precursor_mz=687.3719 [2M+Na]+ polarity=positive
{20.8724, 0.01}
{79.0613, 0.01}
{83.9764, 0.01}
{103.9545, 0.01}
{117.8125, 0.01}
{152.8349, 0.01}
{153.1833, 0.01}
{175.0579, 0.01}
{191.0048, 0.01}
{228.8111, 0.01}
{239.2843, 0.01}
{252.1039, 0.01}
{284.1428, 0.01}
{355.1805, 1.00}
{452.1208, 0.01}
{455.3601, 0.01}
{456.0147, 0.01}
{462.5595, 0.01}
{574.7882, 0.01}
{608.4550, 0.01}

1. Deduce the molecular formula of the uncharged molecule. C16H26F2N2O3
2. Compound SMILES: NC(=O)CC1CCCN(C(=O)C(F)(F)C2(O)CCCCC2)CC1
3. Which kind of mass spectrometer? Bruker timsTOF Pro 2
4. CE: 40 eV
5. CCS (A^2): 231.8
